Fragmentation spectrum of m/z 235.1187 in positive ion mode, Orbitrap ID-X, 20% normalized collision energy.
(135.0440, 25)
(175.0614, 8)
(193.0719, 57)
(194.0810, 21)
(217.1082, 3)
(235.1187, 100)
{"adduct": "[M+NH4]+", "neutral_mass": "217.0851", "candidate_formulas": "C11H11N3O2 (-1.2 ppm), C8H15ClF3N (+1.7 ppm), C6H12ClN7 (+2.8 ppm), C6H11F4N3O (+4.8 ppm)", "formula": "C11H11N3O2", "precursor_ion": "C11H15N4O2+", "smiles": "Cc1cc(C)n(-c2ccc(C(=O)O)cn2)n1"}
